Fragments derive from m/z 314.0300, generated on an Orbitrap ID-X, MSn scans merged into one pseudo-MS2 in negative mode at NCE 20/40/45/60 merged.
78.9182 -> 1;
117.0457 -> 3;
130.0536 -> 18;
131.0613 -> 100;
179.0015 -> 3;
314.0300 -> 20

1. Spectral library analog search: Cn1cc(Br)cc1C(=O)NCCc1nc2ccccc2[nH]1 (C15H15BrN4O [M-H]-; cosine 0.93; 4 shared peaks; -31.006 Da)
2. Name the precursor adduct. [M-H]-
3. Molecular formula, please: C15H14BrN3
4. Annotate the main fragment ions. 131.0613 C8H7N2-; 130.0536 C8H6N2-; 117.0457 C7H5N2-
5. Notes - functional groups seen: secondary amine, benzene ring, imidazole, aryl bromide
6. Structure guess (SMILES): Brc1ccc(CNCc2nc3ccccc3[nH]2)cc1
